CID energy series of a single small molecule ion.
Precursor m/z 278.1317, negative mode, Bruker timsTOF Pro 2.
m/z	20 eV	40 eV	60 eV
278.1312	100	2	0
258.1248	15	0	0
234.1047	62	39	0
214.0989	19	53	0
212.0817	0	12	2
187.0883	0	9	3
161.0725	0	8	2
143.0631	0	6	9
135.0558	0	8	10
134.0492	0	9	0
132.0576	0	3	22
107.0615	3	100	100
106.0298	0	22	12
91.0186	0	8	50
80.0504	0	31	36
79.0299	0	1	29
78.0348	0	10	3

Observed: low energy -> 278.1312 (C14H17FN3O2-) base peak; high energy -> 107.0615 (C6H7N2-) base peak.
- Which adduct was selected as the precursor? [M-H]-
- Provide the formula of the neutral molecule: C14H18FN3O2
- Enter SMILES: N1(C(=O)c2n[nH]c3c2CC(C)OC3C)CCC=C(F)C1
